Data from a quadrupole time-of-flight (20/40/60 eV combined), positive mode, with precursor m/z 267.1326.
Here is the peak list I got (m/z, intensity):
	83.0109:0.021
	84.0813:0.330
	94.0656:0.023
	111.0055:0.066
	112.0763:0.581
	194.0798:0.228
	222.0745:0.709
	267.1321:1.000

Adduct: [M+H]+
Candidate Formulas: C13H21ClF2O (+1.6 ppm), C11H17F3N2O2 (+4.2 ppm), C16H20ClF (+5.9 ppm), C9H22N4OS2 (+6.8 ppm); 14 CHNOPSFCl formulas within 10 ppm
Formula: C11H17F3N2O2
Fragments: 222.0745 C9H11F3NO2+; 194.0798 C8H11F3NO+; 112.0763 C6H10NO+; 111.0055 C3H2F3O+; 84.0813 C5H10N+
Rdbe: 3
Smiles: FC(F)(F)CC(=O)N1CCCC(C(=O)N(C)C)C1
